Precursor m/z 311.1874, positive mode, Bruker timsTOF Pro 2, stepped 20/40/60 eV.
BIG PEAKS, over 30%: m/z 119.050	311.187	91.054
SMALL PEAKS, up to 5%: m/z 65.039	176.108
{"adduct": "[M+H]+", "neutral_mass": "310.1794", "formula": "C18H22N4O", "smiles": "Cc1ccc(N2CCCN(C(=O)c3ccccc3C)CC2)nn1"}
